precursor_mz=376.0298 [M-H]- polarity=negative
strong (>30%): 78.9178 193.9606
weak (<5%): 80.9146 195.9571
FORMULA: C16H16BrN3O3
SMILES: Cc1cc(C(=O)N2CCC(C(=O)O)C2)nn1-c1ccc(Br)cc1
INSTRUMENT: Bruker timsTOF Pro 2
COLLISION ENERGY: 60 eV
CCS: 183.0
